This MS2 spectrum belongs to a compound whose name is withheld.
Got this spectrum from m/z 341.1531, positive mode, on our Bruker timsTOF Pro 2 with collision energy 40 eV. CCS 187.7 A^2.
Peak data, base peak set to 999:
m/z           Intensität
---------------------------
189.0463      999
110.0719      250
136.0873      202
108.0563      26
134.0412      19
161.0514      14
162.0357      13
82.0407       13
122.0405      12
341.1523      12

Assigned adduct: [M+H]+. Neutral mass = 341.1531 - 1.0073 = 340.1458 Da.
Mass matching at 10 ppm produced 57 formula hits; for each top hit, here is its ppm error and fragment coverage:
C14H18F2N6O2 -0.3 ppm, 100%
C15H22FN4O2P -1.8 ppm, 100%
C16H22ClFN4O -2.3 ppm, 100%
C17H17FN6O +3.0 ppm, 100%
Coverage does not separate C17H17FN6O from C14H18F2N6O2; the formula is C17H17FN6O (+3.0 ppm, RDBE 12).
Annotated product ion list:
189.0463 C10H6FN2O+, loss of C7H12N4
136.0873 C7H10N3+, loss of C10H8FN3O
Fragment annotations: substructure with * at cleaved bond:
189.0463 *C(=O)c1cnn(-c2ccccc2F)c1
136.0873 *C(C)c1nnc2n1CCC2
Answer: C17H17FN6O, n1nc(C(C)NC(=O)c2cnn(-c3ccccc3F)c2)n2c1CCC2
